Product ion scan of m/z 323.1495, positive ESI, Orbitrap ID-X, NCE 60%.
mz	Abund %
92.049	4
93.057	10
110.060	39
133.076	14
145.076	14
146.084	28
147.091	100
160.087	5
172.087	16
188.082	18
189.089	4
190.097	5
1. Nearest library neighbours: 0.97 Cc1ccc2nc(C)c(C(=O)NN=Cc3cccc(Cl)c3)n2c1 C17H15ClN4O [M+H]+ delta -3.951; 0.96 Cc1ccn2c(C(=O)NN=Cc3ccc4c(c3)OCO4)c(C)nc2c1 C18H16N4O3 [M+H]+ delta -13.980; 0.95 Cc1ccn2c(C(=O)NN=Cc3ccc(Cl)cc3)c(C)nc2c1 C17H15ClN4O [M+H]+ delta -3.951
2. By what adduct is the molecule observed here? [M+H]+
3. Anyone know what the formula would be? C18H18N4O2
4. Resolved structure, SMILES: COc1ccccc1C=NNC(=O)c1c(C)nc2ccc(C)cn12
